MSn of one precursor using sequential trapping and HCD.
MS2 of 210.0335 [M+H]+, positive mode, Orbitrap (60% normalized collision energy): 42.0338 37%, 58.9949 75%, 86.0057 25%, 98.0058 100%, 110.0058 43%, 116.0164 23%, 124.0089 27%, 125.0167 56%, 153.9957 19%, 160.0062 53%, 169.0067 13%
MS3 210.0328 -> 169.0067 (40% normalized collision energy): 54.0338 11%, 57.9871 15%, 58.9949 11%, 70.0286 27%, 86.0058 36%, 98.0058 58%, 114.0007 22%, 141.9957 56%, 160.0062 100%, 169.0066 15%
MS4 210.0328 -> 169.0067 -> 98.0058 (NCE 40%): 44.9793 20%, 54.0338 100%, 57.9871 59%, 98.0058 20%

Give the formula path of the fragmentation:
C8H8N3O2S+ -(C2H3N)-> C6H5N2O2S+
formula: C8H7N3O2S
smiles: Cn1cc(-c2ncc(C(=O)O)s2)cn1
